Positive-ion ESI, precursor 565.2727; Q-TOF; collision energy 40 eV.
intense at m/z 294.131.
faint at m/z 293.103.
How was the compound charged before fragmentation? [2M+Na]+
Give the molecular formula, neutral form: C13H21NO5
